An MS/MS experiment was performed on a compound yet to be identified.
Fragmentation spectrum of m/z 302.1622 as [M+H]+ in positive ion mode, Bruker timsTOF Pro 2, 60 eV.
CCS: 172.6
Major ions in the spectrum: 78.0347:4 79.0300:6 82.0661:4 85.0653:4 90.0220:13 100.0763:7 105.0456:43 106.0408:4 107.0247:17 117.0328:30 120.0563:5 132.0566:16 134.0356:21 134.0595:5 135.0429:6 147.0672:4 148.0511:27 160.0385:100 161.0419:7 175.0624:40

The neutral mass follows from [M+H]+ as 302.1622 - 1.0073 = 301.1549 Da.
10 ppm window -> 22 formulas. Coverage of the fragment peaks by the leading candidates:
C12H20FN5O3 -0.3 ppm, 55%
C15H19N5O2 +3.5 ppm, 98%
C10H20ClN9 +6.3 ppm, 89%
C10H19F4N5O +7.8 ppm, 68%
C10H17F2N9 -8.5 ppm, 49%
Selected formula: C15H19N5O2 (error +3.5 ppm, RDBE 9).
How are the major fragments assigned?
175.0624 C8H7N4O+, loss of C7H13NO
135.0429 C8H7O2+, loss of C7H13N5
134.0595 C8H8NO+, loss of C7H12N4O
132.0566 C7H6N3+, loss of C8H14N2O2
120.0563 C6H6N3+, loss of C9H14N2O2
105.0456 C6H5N2+, loss of C9H15N3O2
100.0763 C5H10NO+, loss of C10H10N4O
90.0220 C5H2N2+, loss of C10H18N3O2
79.0300 C4H3N2+, loss of C11H17N3O2
Assign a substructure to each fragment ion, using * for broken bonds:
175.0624 *C(=O)Nc1ccnc2cc(C)nn12
132.0566 *c1ccnc2cc(C)nn12
120.0563 *c1cc2nccc(*)n2n1
Compound: C1CC12COCCN(C(=O)Nc1ccnc3cc(C)nn13)C2; Formula: C15H19N5O2
